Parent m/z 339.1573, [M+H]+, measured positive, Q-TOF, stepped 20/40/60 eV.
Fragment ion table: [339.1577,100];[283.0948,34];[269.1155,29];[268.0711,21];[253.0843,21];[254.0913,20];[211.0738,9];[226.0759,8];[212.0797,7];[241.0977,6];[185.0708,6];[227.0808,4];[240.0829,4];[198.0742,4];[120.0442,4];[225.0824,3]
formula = C17H18N6O2
smiles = CN1C(=O)C(C)(C)COc2ccc(Nc3ncnc4[nH]ncc34)cc21
name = 3,3,5-trimethyl-7-({1H-pyrazolo[3,4-d]pyrimidin-4-yl}amino)-2,3,4,5-tetrahydro-1,5-benzoxazepin-4-one
